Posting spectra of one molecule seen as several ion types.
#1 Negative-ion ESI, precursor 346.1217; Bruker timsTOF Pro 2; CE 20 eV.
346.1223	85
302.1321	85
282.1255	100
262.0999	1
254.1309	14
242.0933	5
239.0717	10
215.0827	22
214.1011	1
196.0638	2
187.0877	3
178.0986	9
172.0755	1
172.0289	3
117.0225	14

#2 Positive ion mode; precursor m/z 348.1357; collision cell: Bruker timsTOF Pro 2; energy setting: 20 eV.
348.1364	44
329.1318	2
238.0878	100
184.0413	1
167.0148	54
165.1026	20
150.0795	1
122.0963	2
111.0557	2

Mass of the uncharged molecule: 347.1290 from 346.1217 as [M-H]-, 347.1284 from 348.1357 as [M+H]+.
formula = C17H18FN3O4
fragments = from the [M-H]- precursor, 302.1321 C16H17FN3O2-; 242.0933 C13H12N3O2-; 178.0986 C9H12N3O-; 117.0225 C7H3NO-
smiles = CC(C)C(NC(=O)c1ccc(C(=O)O)cc1F)c1nc(C2CC2)no1
